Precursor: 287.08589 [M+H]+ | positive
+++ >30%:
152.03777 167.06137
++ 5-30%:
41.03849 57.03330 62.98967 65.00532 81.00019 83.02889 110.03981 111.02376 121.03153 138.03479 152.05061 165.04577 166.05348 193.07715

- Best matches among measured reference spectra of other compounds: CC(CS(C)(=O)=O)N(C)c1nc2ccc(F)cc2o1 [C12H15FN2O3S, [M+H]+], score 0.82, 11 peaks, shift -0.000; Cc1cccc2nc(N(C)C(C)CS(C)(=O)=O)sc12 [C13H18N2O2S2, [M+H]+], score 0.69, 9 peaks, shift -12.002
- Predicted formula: C12H15FN2O3S
- Identify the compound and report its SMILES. CC(CS(C)(=O)=O)N(C)c1nc2c(F)cccc2o1
- Which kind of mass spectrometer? Orbitrap ID-X
- Collision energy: NCE 60
